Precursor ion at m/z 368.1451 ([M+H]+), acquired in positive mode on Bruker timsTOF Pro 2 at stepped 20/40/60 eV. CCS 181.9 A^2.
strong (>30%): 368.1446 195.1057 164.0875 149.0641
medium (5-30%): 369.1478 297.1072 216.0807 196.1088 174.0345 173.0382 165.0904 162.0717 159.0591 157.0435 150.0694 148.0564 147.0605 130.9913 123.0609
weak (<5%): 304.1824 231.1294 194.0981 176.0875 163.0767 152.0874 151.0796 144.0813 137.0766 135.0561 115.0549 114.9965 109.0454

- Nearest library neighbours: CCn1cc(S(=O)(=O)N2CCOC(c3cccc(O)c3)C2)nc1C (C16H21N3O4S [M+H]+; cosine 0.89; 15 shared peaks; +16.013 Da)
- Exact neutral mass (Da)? 367.1366
- MolecularFormula: C17H22FN3O3S
- Which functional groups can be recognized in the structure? sulfonamide, benzene ring, morpholine, imidazole, aryl fluoride
- Any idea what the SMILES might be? Cc1cc(C2CN(S(=O)(=O)c3cn(C(C)C)cn3)CCO2)ccc1F
- Putative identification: 2-(4-fluoro-3-methylphenyl)-4-{[1-(propan-2-yl)-1H-imidazol-4-yl]sulfonyl}morpholine
